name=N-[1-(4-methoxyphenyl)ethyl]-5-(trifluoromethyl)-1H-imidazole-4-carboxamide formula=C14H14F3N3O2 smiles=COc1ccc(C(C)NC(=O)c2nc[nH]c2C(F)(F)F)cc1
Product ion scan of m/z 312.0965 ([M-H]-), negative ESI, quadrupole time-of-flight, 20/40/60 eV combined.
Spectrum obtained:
312.097(100), 292.091(52), 252.079(26), 242.038(5), 237.055(72), 236.047(14), 208.052(31), 194.036(7), 180.057(7), 139.031(7), 138.011(24), 135.018(15)
CCS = 173.6
